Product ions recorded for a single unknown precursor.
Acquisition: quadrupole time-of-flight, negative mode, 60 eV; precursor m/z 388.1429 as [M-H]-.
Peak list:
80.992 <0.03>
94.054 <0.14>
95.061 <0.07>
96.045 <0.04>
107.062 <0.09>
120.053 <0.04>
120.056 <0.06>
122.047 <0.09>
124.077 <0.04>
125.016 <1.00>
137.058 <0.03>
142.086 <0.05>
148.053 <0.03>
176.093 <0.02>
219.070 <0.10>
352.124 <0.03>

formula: C20H24ClN3O3
smiles: Cc1nn(Cc2ccccc2Cl)c(C)c1C(=O)NC1CCC(C(=O)O)CC1
name: 4-{1-[(2-chlorophenyl)methyl]-3,5-dimethyl-1H-pyrazole-4-amido}cyclohexane-1-carboxylic acid
